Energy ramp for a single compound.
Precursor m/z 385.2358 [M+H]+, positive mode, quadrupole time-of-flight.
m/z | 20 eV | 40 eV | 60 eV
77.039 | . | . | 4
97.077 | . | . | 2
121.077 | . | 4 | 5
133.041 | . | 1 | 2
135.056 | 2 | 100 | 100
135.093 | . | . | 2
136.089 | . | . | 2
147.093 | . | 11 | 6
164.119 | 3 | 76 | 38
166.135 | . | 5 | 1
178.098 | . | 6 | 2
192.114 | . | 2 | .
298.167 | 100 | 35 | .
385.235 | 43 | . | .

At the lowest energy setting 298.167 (C16H20N5O+) is the base peak; at the highest, 135.056 (C7H7N2O+) is.
- Formula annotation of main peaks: 298.167 C16H20N5O+, 164.119 C9H14N3+, 147.093 C9H11N2+, 135.056 C7H7N2O+
- Empirical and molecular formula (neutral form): C20H28N6O2
- Candidate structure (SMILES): N1(C(=O)c2n[nH]c3c2CCC3)CCCC(c2[nH]ncc2CN2CCOCC2)C1
